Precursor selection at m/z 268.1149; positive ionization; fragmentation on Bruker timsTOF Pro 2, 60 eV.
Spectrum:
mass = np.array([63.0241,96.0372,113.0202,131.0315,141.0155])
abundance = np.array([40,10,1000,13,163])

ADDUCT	[M+H-H2O]+
NEUTRAL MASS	285.1176
PRECURSOR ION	C14H16F2NO2+
FRAGMENTS	141.0155 C7H3F2O+, 113.0202 C6H3F2+
FORMULA	C14H17F2NO3
RDBE	6
GROUPS	carboxylic acid; amide; benzene ring; aryl fluoride
SMILES	c1c(F)cc(C(=O)NCC(CC)(CC)C(=O)O)cc1F
NAME	2-{[(3,5-difluorophenyl)formamido]methyl}-2-ethylbutanoic acid
